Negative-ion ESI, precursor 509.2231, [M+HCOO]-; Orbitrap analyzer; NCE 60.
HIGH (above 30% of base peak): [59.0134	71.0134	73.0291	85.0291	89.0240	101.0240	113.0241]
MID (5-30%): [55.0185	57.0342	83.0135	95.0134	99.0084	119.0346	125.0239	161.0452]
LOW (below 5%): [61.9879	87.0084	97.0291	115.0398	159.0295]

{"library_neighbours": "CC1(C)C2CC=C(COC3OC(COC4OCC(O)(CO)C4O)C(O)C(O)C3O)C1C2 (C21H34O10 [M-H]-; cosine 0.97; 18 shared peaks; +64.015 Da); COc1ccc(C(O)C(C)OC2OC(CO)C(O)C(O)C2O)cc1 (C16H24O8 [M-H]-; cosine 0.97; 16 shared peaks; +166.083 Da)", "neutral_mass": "464.2258", "formula": "C21H36O11", "rdbe": "4", "smiles": "CC12CCC(C(OC3OC(COC4OCC(O)(CO)C4O)C(O)C(O)C3O)C1)C(C)(C)O2"}
